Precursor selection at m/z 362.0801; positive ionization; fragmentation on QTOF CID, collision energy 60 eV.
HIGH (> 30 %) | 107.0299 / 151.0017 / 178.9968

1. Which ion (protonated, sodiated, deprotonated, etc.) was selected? [M+H]+
2. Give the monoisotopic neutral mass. 361.0719
3. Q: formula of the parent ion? C17H17FN3OS2+
4. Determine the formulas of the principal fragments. 178.9968 C9H4FOS+; 151.0017 C8H4FS+
5. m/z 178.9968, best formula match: C9H4FOS+
6. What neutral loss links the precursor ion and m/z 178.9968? C8H13N3S
7. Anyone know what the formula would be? C17H16FN3OS2
8. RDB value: 11
9. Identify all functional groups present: amide; benzene ring; thiophene; thiazole; aryl fluoride
10. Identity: 1-(5-fluoro-1-benzothiophene-2-carbonyl)-4-(1,3-thiazol-2-yl)-1,4-diazepane
11. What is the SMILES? O=C(c1cc2cc(F)ccc2s1)N1CCCN(c2nccs2)CC1
